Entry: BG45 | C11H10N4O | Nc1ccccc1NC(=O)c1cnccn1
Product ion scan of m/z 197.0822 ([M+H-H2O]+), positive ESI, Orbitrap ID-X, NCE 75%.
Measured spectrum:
65.038;100
86.003;64
92.049;38
52.018;17
119.060;12
197.082;9
143.060;6
